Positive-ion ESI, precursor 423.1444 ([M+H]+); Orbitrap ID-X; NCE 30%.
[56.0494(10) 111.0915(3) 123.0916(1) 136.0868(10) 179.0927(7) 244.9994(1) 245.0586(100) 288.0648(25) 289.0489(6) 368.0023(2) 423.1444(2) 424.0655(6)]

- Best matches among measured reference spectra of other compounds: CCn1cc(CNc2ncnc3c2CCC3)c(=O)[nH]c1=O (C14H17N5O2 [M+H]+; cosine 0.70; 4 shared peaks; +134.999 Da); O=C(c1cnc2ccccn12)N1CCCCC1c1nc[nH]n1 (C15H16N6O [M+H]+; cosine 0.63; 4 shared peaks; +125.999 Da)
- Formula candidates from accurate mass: C20H19ClN8O (+0.2 ppm), C16H28FN4O2PS2 (-1.0 ppm), C14H29ClF2N4O2S2 (-4.1 ppm), C20H27ClF3O2P (-4.3 ppm); 110 CHNOPSFCl formulas within 5 ppm
- Formula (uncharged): C20H19ClN8O
- Which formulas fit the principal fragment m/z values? 288.0648 C13H11ClN5O+, 245.0586 C12H10ClN4+, 136.0868 C7H10N3+
- 2D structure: Cc1nn(C)c(C)c1C=NNC(=O)c1nc2nc(-c3ccc(Cl)cc3)cc(C)n2n1
